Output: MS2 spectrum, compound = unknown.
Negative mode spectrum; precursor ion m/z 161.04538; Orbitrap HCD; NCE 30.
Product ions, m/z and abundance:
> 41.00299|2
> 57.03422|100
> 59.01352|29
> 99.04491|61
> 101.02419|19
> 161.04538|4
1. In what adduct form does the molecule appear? [M-H]-
2. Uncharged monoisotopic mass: 162.0528
3. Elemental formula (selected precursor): C6H9O5-
4. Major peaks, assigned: 101.02419 C4H5O3-; 99.04491 C5H7O2-; 59.01352 C2H3O2-; 57.03422 C3H5O-
5. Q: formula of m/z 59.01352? C2H3O2-
6. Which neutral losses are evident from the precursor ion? C2H4O2 (acetic acid) to 101.02419
7. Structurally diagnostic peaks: 59.01352 = acetate or sugar cross-ring ion
8. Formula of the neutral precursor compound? C6H10O5
9. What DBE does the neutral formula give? 2
10. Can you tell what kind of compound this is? Fatty acids and conjugates
11. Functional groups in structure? carboxylic acid; alcohol
12. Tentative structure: OC(C)(CC(=O)O)CC(=O)O
13. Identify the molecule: Meglutol
